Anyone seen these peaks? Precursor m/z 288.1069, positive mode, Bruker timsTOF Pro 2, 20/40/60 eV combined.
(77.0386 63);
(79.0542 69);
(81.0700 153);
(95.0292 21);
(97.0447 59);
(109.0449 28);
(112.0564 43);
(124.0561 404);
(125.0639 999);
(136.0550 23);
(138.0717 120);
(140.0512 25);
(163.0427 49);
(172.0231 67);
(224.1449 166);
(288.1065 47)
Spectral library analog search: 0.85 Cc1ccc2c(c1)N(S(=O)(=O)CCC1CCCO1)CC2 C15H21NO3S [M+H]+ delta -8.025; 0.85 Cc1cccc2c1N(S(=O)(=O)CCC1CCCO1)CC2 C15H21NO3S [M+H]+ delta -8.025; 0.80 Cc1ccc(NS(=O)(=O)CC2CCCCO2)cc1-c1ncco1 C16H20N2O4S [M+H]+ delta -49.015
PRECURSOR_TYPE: [M+H]+
What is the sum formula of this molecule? C13H18FNO3S
Peak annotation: 124.0561 C7H7FN+; 81.0700 C6H9+; 79.0542 C6H7+
What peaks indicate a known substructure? 109.0449 = fluorobenzyl; 77.0386 = phenyl
functional_groups: aniline nitrogen; sulfonamide; benzene ring; aryl fluoride
Structure, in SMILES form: Cc1cc(F)ccc1NS(=O)(=O)CC1CCCCO1
